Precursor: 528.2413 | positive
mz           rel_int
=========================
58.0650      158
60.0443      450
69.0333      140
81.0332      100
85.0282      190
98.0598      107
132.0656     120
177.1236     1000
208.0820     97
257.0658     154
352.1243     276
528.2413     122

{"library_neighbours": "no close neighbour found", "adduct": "[M+H]+", "candidate_formulas": "C29H38Cl2F3N (+1.3 ppm), C20H37N3O13 (+2.6 ppm), C15H38ClN7O11 (+4.3 ppm), C19H32F3N7O7 (+4.7 ppm); 142 CHNOPSFCl formulas within 5 ppm", "formula": "C20H37N3O13", "fragments": "352.1243 C13H22NO10+, 257.0658 C11H13O7+, 177.1236 C7H17N2O3+, 132.0656 C5H10NO3+, 85.0282 C4H5O2+, 69.0333 C4H5O+, 60.0443 C2H6NO+, 58.0650 C3H8N+", "class": "Organooxygen compounds / Carbohydrates and carbohydrate conjugates", "smiles": "CNC1CC(N)C(O)C(OC2OC(CO)C(O)C3OC4(OC(C(N)CO)C(O)C(O)C4O)OC23)C1O", "name": "hygromycin b", "main_family": "Streptomycetaceae", "instrument": "Orbitrap ID-X", "collision_energy": "merged NCE 20/30/60"}
